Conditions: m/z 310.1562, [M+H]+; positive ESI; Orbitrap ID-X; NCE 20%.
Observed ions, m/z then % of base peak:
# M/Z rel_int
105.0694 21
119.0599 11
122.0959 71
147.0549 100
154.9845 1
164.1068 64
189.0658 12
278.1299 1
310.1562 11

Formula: C18H19N3O2
Smiles: O=C(CC1Nc2ccccc2NC1=O)NCCc1ccccc1
